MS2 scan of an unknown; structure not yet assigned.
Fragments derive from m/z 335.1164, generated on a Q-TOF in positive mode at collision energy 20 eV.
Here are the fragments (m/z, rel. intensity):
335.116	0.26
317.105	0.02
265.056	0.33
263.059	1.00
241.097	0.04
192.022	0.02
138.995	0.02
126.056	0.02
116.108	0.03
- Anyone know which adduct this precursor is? [M+H]+
- Give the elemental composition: C17H19ClN2O3
- Resolved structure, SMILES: CC1(C)COCCN1C(=O)Cc1coc(-c2ccc(Cl)cc2)n1
